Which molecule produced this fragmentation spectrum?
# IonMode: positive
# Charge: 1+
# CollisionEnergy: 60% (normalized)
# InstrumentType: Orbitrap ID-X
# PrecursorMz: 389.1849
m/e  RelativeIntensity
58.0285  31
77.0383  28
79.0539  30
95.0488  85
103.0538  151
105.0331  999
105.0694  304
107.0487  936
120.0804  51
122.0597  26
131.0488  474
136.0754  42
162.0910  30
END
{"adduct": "[M+H]+", "precursor_ion": "C24H25N2O3+", "diagnostic_ions": "107.0487 = hydroxybenzyl; 105.0331 = benzoyl; 77.0383 = phenyl", "formula": "C24H24N2O3", "groups": "amide; phenol; benzene ring", "name": "N-[(4-hydroxyphenyl)methyl]-N-methyl-3-phenyl-3-(phenylformamido)propanamide", "smiles": "CN(Cc1ccc(O)cc1)C(=O)CC(NC(=O)c1ccccc1)c1ccccc1"}
